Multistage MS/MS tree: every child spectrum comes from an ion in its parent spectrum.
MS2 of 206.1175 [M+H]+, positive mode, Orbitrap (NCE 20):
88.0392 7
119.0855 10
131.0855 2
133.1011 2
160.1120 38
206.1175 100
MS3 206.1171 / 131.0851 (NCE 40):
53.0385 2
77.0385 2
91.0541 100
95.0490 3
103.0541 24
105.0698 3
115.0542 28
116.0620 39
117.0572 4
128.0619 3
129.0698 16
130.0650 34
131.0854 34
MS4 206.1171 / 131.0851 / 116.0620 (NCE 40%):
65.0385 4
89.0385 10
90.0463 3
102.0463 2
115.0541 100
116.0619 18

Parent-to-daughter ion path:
C12H16NO2+, minus C2H5NO2 gives C10H11+, minus CH3 gives C9H8+
{"formula": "C12H15NO2", "smiles": "Cc1cccc2c1CCN(CC(=O)O)C2", "name": "2-(5-methyl-1,2,3,4-tetrahydroisoquinolin-2-yl)acetic acid"}
